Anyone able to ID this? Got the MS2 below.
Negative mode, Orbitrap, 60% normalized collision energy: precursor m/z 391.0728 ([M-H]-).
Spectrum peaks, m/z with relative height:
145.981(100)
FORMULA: C16H14ClFN6O3
SMILES: c1nc(Oc2ccc(-c3nnn(CC(N)CC(=O)O)n3)cc2)c(F)cc1Cl
